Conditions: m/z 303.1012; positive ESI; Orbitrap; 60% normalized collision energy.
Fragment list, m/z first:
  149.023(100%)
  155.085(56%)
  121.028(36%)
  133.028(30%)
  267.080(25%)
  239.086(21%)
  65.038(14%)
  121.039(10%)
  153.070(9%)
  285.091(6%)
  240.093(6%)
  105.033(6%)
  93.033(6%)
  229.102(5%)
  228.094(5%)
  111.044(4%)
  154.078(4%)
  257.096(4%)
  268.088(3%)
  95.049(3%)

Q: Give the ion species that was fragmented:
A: [M+H]+
Q: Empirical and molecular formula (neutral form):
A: C20H14O3
Q: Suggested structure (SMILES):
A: O=C(O)c1ccccc1C(=O)c1ccc2c3c(cccc13)CC2
